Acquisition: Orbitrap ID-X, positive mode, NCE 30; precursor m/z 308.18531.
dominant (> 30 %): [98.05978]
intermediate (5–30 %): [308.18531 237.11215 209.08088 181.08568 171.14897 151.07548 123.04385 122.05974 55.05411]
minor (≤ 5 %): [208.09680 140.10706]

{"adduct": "[M+H]+", "neutral_mass": "307.1784", "candidate_formulas": "C15H27F2NOS (-0.4 ppm), C17H25NO4 (-1.1 ppm), C12H26ClN5O2 (+1.7 ppm), C11H26N5O3P (+2.3 ppm), C10H22F5N5 (-4.9 ppm); 9 CHNOPSFCl formulas within 5 ppm", "formula": "C17H25NO4", "fragments": "237.11215 C13H17O4+, 209.08088 C11H13O4+, 208.09680 C11H14NO3+, 181.08568 C10H13O3+, 151.07548 C9H11O2+, 98.05978 C5H8NO+, 55.05411 C4H7+", "neutral_losses": "C4H9N (pyrrolidine) to 237.11215", "smiles": "CCOc1cc(C(=O)N2CCCC2)cc(OCC)c1OCC"}
